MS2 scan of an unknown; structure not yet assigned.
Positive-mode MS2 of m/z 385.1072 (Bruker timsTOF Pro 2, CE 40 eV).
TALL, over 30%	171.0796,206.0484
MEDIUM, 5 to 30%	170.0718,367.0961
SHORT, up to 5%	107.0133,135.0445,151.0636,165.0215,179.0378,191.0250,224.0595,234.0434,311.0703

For [M+H]+ the neutral molecule weighs 385.1072 - 1.0073 = 384.0999.
Formula: C19H17ClN4O3, +2.6 ppm, RDBE 13 (one of 173 candidates at 10 ppm).
Fragment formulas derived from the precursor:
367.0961 C19H16ClN4O2+, loss of water (H2O)
234.0434 C11H9ClN3O+, loss of C8H9NO2
206.0484 C10H9ClN3+, loss of C9H9NO3
170.0718 C10H8N3+, loss of C9H10ClNO3
107.0133 C6H3O2+, loss of C13H15ClN4O
Parts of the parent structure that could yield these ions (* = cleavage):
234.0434 *C(=O)c1nc(-n2nc(C)cc2C)ccc1Cl
206.0484 *c1nc(-n2nc(C)cc2C)ccc1Cl
170.0718 *c1ccc(-n2nc(C)cc2C)nc1*
Compound: Cc1cc(C)nn1-c1ccc(Cl)c(C(=O)Nc2ccc3c(c2)OCCO3)n1; Formula: C19H17ClN4O3
Exact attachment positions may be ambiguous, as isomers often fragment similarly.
